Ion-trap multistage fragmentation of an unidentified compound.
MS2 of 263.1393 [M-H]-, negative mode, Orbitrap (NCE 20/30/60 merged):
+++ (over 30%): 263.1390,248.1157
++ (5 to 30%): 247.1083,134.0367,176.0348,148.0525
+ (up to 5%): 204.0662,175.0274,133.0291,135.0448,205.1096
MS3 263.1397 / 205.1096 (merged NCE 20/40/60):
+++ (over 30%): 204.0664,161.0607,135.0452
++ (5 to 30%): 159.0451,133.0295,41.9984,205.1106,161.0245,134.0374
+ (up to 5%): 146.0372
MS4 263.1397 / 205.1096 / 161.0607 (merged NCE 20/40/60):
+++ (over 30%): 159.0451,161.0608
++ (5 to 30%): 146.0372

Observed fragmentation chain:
C14H19N2O3-, minus C2H4NO gives C12H15NO2-, minus C2H6N gives C10H9O2-
Formula: C14H20N2O3
Class: Cinnamic acids and derivatives
Smiles: c1(OC)cc(C=CC(=O)NCCCCN)ccc1O
Name: Feruloylputrescine
